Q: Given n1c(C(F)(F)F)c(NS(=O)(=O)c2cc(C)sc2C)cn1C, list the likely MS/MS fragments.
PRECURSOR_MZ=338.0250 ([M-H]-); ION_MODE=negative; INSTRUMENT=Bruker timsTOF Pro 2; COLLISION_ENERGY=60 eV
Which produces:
68.9951; 161 [CF3-] / 96.0046; 48 / 109.0116; 98 [C6H5S-] / 110.0191; 742 / 111.0273; 999 [C6H7S-] / 149.0205; 710 / 160.0122; 65 / 164.0432; 278 [C5H5F3N3-]
CCS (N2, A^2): 167.7
